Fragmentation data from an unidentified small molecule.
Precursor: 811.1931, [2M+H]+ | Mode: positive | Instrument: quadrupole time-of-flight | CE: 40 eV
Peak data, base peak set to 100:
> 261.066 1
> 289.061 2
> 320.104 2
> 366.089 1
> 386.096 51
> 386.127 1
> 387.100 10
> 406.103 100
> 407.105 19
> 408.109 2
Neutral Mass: 405.0936
Precursor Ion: C38H29F6N6O8+
Formula: C19H14F3N3O4
Smiles: O=[N+]([O-])c1ccc2[nH]c(=O)cc(C(=O)N(C)Cc3cccc(C(F)(F)F)c3)c2c1
